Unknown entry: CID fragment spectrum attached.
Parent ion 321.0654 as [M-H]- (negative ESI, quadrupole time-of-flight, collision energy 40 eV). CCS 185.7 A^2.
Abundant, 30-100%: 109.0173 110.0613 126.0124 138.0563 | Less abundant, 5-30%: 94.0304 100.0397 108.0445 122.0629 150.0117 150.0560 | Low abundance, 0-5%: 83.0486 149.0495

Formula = C15H15ClN2O4
Groups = carboxylic acid, amide, lactam, benzene ring, aryl chloride
Name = 1-[1-(4-chlorophenyl)-5-oxopyrrolidine-3-amido]cyclopropane-1-carboxylic acid
Smiles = O=C(NC1(C(=O)O)CC1)C1CC(=O)N(c2ccc(Cl)cc2)C1
